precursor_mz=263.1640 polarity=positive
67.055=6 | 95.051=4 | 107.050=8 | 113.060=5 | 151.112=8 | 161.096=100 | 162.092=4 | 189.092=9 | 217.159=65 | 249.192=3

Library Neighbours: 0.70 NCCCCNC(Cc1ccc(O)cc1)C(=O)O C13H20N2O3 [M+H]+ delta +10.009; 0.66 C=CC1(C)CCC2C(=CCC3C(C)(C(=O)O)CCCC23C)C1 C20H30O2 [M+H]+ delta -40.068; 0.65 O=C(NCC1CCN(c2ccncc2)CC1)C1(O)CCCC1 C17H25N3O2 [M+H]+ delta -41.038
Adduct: [M+H]+
Formula: C16H22O3
Neutral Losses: CH2O2 (formic acid (or H2O + CO)) to 217.159
Smiles: CC(C)COc1ccc(C2(C(=O)O)CCCC2)cc1
Instrument: Bruker timsTOF Pro 2
Collision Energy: 20 eV
Ccs: 167.8
